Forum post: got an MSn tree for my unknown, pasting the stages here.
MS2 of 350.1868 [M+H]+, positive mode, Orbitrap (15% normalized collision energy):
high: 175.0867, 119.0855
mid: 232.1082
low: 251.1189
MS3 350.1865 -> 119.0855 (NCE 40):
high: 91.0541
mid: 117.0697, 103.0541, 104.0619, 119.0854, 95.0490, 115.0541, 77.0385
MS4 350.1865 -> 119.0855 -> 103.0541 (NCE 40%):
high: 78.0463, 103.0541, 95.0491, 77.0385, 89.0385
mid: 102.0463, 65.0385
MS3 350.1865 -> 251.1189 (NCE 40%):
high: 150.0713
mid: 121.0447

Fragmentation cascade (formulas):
C21H24N3O2+ -(C12H13N3O2)-> C9H11+ -(CH4)-> C8H7+
FORMULA: C21H23N3O2
SMILES: Cc1ccc(C(C)N(C)C(=O)NCc2cc(-c3ccccc3)on2)cc1
